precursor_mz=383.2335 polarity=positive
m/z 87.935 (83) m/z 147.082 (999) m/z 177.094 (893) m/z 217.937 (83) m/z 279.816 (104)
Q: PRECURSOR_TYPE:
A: [M+H]+
Q: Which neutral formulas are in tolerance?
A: C16H36ClN4O2P (-0.6 ppm), C23H30N2O3 (+1.5 ppm), C18H39ClN2S2 (+5.0 ppm), C23H33ClF2 (+6.1 ppm); 48 CHNOPSFCl formulas within 10 ppm
Q: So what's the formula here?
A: C23H30N2O3
Q: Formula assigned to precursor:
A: C23H31N2O3+
Q: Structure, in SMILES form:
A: COc1cc2c(cc1CNCc1ccc(CN3CCOCC3)cc1)OC(C)C2
Q: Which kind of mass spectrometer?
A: Bruker timsTOF Pro 2
Q: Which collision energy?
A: 40 eV
Q: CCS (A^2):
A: 209.5
